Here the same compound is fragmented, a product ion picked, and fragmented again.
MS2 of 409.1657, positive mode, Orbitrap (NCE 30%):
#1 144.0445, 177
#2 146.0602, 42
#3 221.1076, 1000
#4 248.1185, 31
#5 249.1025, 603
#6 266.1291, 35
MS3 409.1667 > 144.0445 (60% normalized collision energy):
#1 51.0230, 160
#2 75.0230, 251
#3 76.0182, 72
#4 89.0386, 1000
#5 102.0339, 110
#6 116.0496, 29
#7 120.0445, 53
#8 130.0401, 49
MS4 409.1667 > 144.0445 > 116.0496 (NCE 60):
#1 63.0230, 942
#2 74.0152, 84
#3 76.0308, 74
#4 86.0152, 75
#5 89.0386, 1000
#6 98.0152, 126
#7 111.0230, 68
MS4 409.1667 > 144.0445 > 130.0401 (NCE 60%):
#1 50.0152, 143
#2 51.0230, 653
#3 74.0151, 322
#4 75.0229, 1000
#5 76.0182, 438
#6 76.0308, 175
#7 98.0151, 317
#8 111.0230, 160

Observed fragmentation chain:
C25H21N4O2+ -(C16H15N3O)-> C9H6NO+ -(CO)-> C8H6N+
{"adduct": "[M+H]+", "formula": "C25H20N4O2", "name": "Devazepide", "smiles": "CN1C(=O)C(NC(=O)c2cc3ccccc3[nH]2)N=C(c2ccccc2)c2ccccc21"}
